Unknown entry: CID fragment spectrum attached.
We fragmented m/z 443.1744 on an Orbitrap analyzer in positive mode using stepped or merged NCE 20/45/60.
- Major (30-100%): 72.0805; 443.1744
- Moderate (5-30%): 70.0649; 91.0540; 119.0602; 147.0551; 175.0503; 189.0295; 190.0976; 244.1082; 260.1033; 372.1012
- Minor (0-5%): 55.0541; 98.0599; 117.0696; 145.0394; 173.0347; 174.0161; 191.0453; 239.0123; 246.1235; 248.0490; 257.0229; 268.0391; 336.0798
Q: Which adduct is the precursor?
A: [M+H]+
Q: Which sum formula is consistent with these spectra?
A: C22H26N4O4S
Q: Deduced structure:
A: c1c(-c2[nH]ncc2C(=O)N2CCCC2)oc(C)c1S(=O)(=O)NCCCc1ccccc1
Q: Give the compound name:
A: 2-METHYL-N-(3-PHENYLPROPYL)-5-[4-(PYRROLIDINE-1-CARBONYL)-1H-PYRAZOL-5-YL]FURAN-3-SULFONAMIDE
